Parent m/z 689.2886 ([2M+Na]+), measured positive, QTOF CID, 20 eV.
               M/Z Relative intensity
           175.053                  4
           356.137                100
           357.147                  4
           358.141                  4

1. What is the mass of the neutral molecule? 333.1489
2. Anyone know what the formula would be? C17H20FN3O3
3. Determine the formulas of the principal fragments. 175.053 C9H9FNaO+
4. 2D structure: Fc1ccc(C(NC(=O)c2cn(C(C)C)nc2C)C(=O)O)cc1C
